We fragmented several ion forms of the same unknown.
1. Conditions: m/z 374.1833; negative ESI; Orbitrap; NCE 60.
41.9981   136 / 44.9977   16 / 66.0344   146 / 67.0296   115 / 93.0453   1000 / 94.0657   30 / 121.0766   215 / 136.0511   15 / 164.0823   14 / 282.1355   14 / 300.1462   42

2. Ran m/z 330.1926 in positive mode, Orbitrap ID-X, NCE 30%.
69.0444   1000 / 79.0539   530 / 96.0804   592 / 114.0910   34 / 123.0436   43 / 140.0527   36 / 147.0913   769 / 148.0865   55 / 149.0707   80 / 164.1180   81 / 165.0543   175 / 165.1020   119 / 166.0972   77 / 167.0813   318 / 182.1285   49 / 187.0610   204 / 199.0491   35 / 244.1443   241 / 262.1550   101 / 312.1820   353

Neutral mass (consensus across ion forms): 329.1851 from 374.1833 as [M+HCOO]-; 329.1853 from 330.1926 as [M+H]+
- Write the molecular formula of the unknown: C17H23N5O2
- What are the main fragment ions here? from the [M+H]+ precursor, 312.1820 C17H22N5O+; 147.0913 C9H11N2+; 96.0804 C6H10N+; 79.0539 C6H7+; 69.0444 C3H5N2+
- Any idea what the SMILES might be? O=C(NC1CC(Cn2cccn2)CC1O)c1[nH]ncc1C1CCC1
